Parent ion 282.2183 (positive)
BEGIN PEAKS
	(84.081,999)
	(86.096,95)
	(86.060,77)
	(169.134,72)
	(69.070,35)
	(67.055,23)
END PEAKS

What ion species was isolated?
[M+H]+
Q: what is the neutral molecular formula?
C15H27N3O2
Which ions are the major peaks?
169.134 C9H17N2O+, 86.096 C5H12N+, 86.060 C4H8NO+, 84.081 C5H10N+, 69.070 C5H9+
Neutral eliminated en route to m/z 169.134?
C6H11NO
Which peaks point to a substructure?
86.096 = leucine/isoleucine immonium; 84.081 = tetrahydropyridinium (piperidine type)
What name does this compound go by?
1-{1-[(2S,3S)-2-amino-3-methylpentanoyl]piperidin-3-yl}pyrrolidin-2-one
Q: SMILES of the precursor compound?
CCC(C)C(N)C(=O)N1CCCC(N2CCCC2=O)C1
MS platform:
Bruker timsTOF Pro 2
Which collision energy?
60 eV
CCS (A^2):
165.9
